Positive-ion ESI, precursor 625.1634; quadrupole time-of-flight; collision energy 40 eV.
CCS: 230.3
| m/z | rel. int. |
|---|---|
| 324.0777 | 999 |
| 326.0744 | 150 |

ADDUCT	[2M+Na]+
FORMULA	C14H17ClFNO3
